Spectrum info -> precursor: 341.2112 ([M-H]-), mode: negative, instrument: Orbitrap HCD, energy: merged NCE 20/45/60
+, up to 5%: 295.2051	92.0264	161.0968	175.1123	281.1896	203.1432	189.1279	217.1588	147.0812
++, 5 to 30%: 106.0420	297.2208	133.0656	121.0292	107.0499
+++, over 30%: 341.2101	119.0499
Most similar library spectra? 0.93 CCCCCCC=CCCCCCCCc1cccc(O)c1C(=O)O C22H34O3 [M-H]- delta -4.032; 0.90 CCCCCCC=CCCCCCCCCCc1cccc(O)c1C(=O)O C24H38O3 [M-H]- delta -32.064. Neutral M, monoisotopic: 342.2195. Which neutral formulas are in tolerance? C17H30F4O2 (+0.8 ppm), C22H30O3 (-3.0 ppm), C10H28ClFN10 (+4.0 ppm), C18H26N6O (+4.9 ppm); 13 CHNOPSFCl formulas within 5 ppm. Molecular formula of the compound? C22H30O3. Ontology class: Benzene and substituted derivatives / Benzoic acids and derivatives. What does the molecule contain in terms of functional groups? carboxylic acid; phenol; benzene ring; long alkyl chain. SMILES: C=CCC=CCC=CCCCCCCCc1cccc(O)c1C(=O)O. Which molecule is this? 2-Hydroxy-6-pentadeca-8,11,14-trienylbenzoic acid. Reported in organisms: Anacardium occidentale.
